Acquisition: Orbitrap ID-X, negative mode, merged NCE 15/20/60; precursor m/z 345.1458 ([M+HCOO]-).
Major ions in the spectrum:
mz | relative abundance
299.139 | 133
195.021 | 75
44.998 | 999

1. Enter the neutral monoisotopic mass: 300.1474
2. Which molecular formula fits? C17H20N2O3
3. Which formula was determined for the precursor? C18H21N2O5-
4. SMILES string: CCOCCOc1ccc(C(=O)NCc2cccnc2)cc1
